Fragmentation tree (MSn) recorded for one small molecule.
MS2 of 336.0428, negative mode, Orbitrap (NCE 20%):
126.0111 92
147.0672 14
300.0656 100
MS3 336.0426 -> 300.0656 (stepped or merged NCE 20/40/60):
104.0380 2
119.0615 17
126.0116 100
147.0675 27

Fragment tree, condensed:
C14H12Cl2N5O- -(ClH)-> C14H11ClN5O-
adduct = [M+Cl]-
formula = C14H12ClN5O
smiles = Cn1nnc2cc(NC(=O)Nc3ccc(Cl)cc3)ccc21
name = N-(4-chlorophenyl)-N'-(1-methyl-1H-1,2,3-benzotriazol-5-yl)urea
